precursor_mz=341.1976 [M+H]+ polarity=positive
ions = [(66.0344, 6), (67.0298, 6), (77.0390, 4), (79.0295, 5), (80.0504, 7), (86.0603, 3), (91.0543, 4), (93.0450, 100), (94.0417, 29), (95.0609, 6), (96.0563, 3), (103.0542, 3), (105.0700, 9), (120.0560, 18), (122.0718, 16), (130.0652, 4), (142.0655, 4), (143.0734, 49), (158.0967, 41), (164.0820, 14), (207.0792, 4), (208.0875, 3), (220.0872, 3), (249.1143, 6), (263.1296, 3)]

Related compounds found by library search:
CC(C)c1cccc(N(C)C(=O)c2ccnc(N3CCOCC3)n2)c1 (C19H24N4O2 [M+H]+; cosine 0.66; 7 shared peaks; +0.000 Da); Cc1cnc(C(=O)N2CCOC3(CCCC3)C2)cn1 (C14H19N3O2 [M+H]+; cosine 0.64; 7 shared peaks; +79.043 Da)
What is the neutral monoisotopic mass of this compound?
340.1899
Provide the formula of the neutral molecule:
C19H24N4O2
Assign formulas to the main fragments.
249.1143 C15H13N4+; 164.0820 C8H10N3O+; 158.0967 C11H12N+; 143.0734 C10H9N+; 122.0718 C6H8N3+; 120.0560 C6H6N3+; 105.0700 C8H9+; 94.0417 C4H4N3+
Functional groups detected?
amide; benzene ring; morpholine; pyrimidine
Name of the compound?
N-(2,5-diethylphenyl)-2-(morpholin-4-yl)pyrimidine-4-carboxamide
Any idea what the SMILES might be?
CCc1ccc(CC)c(NC(=O)c2ccnc(N3CCOCC3)n2)c1
Instrument:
Bruker timsTOF Pro 2
CE:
60 eV
Collision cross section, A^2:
191.4
